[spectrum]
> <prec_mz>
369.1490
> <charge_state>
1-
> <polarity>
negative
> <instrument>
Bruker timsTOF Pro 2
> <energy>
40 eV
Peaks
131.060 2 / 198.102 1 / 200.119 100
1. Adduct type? [M+Cl]-
2. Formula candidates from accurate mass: C12H24ClFN8 (-0.1 ppm), C20H22N4O (+0.7 ppm), C12H26F4N4S (-5.5 ppm), C17H32ClO2P (-9.7 ppm); 34 CHNOPSFCl formulas within 10 ppm
3. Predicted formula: C20H22N4O
4. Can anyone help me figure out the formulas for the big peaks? 200.119 C12H14N3-
5. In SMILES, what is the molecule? Cc1cccc(NC(=O)N2CCCC(c3nc4ccccc4[nH]3)C2)c1
